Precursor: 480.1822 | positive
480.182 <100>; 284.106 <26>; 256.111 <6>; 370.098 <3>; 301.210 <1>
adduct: [M+H]+
formula: C22H30ClN5O3S
groups: amide, aniline nitrogen, sulfonamide, benzene ring, piperidine, piperazine, imidazole
smiles: CC(C)n1cnc(S(=O)(=O)N2CCC(C(=O)N3CCN(c4cccc(Cl)c4)CC3)CC2)c1
name: 1-(3-CHLOROPHENYL)-4-(1-{[1-(PROPAN-2-YL)-1H-IMIDAZOL-4-YL]SULFONYL}PIPERIDINE-4-CARBONYL)PIPERAZINE
instrument: Orbitrap ID-X
collision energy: NCE 20
